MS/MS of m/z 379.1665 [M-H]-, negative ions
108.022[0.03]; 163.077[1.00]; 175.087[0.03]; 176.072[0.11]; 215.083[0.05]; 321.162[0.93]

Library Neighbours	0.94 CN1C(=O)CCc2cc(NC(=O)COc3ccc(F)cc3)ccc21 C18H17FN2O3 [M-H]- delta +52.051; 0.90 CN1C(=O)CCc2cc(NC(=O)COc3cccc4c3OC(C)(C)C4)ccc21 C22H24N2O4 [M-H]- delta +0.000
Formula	C22H24N2O4
Groups	amide, lactam, benzene ring
Smiles	CC1(C)Cc2cccc(OCC(=O)Nc3ccc4c(c3)CCCC(=O)N4)c2O1
Instrument	Bruker timsTOF Pro 2
Collision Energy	40 eV
Ccs	203.6
